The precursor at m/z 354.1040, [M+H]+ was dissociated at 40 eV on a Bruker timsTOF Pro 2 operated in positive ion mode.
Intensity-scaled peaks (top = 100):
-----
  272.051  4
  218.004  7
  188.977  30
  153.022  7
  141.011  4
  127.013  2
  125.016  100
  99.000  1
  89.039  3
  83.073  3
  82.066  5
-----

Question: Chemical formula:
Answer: C16H20ClN3O2S
Question: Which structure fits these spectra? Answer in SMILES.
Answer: Cc1cnn(C2CCCN(S(=O)(=O)c3c(C)cccc3Cl)C2)c1
Question: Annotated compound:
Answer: 1-(2-chloro-6-methylbenzenesulfonyl)-3-(4-methyl-1H-pyrazol-1-yl)piperidine
